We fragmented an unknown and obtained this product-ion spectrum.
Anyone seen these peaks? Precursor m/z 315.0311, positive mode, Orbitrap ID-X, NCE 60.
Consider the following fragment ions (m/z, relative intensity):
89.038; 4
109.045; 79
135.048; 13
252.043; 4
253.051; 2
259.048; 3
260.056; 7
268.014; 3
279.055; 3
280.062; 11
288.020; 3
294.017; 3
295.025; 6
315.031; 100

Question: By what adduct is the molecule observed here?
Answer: [M+H]+
Question: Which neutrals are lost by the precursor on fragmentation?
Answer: Cl (a chlorine radical) to 280.062
Question: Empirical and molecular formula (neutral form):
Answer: C14H7ClF4N2
Question: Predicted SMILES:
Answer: FC(F)(F)c1cc(Cl)c2nc(-c3ccc(F)cc3)cn2c1
